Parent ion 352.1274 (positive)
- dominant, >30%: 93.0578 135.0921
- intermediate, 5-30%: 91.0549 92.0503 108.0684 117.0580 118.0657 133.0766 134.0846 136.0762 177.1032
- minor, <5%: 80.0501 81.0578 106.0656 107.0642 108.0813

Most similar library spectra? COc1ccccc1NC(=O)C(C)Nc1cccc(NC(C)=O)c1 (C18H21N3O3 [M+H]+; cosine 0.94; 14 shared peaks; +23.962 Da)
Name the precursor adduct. [M+H]+
Which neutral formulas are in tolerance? C17H16F3N3O2 (+1.9 ppm), C19H23ClFNS (-6.4 ppm), C14H25NO5S2 (+7.7 ppm), C15H24ClFNO3P (+9.9 ppm); 78 CHNOPSFCl formulas within 10 ppm
So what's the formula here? C17H16F3N3O2
Sum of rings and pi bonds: 10
Predicted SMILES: CC(=O)Nc1cccc(NC(C)C(=O)Nc2ccc(F)c(F)c2F)c1
Instrument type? Bruker timsTOF Pro 2
Energy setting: 60 eV
Collision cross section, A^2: 182.6
